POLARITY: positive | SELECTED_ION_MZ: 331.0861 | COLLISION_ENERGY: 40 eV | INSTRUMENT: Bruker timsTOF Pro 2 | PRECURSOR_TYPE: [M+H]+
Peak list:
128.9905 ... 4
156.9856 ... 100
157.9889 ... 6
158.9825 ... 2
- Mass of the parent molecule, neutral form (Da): 330.0783
- Formulas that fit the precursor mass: C14H16ClFN2O4 (+1.7 ppm), C10H14F4N4O2S (+4.4 ppm), C12H24Cl2N2S2 (+9.2 ppm); 82 CHNOPSFCl formulas within 10 ppm
- Determine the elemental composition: C14H16ClFN2O4
- Write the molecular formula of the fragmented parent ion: C14H17ClFN2O4+
- Main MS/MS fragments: 156.9856 C7H3ClFO+, 128.9905 C6H3ClF+
- Structural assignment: CN(CC(=O)O)C1CN(C(=O)c2ccc(Cl)cc2F)CC1O
- Compound: 2-{[(4R)-1-(4-chloro-2-fluorobenzoyl)-4-hydroxypyrrolidin-3-yl](methyl)amino}acetic acid
